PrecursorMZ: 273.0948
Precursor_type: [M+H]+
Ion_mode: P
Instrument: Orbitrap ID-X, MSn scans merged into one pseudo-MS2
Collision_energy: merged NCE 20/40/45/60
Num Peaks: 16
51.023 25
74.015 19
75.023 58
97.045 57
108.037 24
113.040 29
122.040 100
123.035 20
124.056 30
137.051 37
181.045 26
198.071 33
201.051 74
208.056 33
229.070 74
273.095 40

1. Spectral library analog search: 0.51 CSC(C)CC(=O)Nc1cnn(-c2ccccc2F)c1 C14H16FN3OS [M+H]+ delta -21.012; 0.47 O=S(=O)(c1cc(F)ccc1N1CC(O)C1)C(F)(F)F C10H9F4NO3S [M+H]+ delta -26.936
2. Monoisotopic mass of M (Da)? 272.0874
3. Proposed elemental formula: C14H10F2N4
4. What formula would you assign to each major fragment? 97.045 C6H6F+; 75.023 C6H3+
5. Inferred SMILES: Nc1c(-c2ccc(F)cc2)nnn1-c1ccccc1F
